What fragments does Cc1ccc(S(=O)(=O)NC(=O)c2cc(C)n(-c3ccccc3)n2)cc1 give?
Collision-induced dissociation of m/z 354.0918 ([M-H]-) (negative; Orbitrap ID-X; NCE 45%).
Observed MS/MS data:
157.0764	100	C10H9N2-
92.0500	34
64.0187	22	C4H2N-
116.0500	10
